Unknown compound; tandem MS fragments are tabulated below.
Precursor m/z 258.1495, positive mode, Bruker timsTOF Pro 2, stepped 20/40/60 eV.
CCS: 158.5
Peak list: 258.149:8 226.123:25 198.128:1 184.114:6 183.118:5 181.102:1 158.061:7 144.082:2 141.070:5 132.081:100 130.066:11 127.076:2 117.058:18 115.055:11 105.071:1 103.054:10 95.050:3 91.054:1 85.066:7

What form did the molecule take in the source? [M+H-NH3]+
Peak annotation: 226.123 C15H16NO+; 132.081 C9H10N+; 130.066 C9H8N+; 117.058 C8H7N+; 115.055 C9H7+
Give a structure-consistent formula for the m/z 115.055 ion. C9H7+
What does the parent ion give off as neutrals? CH4O (methanol) to 226.123
What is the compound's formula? C16H22N2O2
Rings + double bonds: 7
What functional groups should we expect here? amide, methoxy, primary amine, benzene ring
What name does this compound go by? N-[(1R,2R)-1-amino-2,3-dihydro-1H-inden-2-yl]-2-(1-methoxycyclobutyl)acetamide
Can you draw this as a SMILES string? NC1c2ccccc2CC1NC(=O)CC1(OC)CCC1
